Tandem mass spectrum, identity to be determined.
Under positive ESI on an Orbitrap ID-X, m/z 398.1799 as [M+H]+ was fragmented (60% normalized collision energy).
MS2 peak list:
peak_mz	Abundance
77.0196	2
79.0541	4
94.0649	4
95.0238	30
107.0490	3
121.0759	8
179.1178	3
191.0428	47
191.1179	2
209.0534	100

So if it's [M+H]+, the molecule itself is 398.1799 - 1.0073 = 397.1726 Da.
Mass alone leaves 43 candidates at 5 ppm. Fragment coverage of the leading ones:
C18H22F3N5O2 +0.2 ppm, 100%
C19H26F2N3O2P -1.1 ppm, 100%
C15H23F4N5O3 -2.7 ppm, 100%
Coverage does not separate C18H22F3N5O2 from C15H23F4N5O3; the formula is C18H22F3N5O2 (+0.2 ppm, RDBE 9).
Peak-by-peak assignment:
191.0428 C7H6F3N2O+, loss of C11H17N3O
121.0759 C7H9N2+, loss of C11H14F3N3O2
95.0238 C4H3N2O+, loss of C14H20F3N3O
94.0649 C6H8N+, loss of C12H15F3N4O2
79.0541 C6H7+, loss of C12H16F3N5O2
Fragmentation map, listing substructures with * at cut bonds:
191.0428 *C(=O)c1ccn(CCC(F)(F)F)n1
94.0649 *N1CCC2CCC21*
Formula C18H22F3N5O2 - structure CC(C)c1nnc(C23CCC2CCN3C(=O)c2ccn(CCC(F)(F)F)n2)o1.
